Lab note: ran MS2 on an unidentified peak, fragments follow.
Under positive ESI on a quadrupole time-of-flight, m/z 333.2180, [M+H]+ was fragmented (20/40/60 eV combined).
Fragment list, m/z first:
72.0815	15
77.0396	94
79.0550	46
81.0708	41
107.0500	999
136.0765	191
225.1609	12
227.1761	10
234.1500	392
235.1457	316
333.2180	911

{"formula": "C19H28N2O3", "smiles": "CN(C(=O)CN(Cc1cccc(O)c1)C1CCC(O)CC1)C1CC1"}
